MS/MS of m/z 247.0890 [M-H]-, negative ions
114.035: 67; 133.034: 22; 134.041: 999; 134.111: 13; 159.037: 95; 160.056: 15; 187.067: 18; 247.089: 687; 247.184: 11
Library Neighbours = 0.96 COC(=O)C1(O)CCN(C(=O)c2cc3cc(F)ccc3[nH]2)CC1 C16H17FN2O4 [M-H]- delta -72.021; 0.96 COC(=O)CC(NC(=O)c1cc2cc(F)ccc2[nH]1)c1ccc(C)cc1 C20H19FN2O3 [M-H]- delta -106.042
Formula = C13H13FN2O2
Fragments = 159.037 C9H4FN2-, 134.041 C8H5FN-, 114.035 C8H4N-
Smiles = c1(F)ccc2c(C(=O)NC3CCOC3)c[nH]c2c1
Instrument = Bruker timsTOF Pro 2
Collision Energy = stepped 20/40/60 eV
Ccs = 156.3
